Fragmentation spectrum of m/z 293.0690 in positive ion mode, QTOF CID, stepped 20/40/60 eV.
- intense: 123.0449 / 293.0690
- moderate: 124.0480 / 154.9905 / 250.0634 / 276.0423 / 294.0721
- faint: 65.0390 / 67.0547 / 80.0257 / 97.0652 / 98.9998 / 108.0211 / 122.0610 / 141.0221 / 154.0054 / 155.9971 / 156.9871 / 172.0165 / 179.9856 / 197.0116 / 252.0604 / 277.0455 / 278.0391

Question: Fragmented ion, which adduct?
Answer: [M+H]+
Question: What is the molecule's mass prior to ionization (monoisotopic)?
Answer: 292.0615
Question: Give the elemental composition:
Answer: C14H13ClN2O3
Question: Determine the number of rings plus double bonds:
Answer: 9
Question: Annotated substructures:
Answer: amide; benzene ring; furan; aryl chloride
Question: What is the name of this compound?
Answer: N-(4-carbamoyl-3-chlorophenyl)-5-ethylfuran-2-carboxamide
Question: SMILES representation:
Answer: CCc1ccc(C(=O)Nc2ccc(C(N)=O)c(Cl)c2)o1
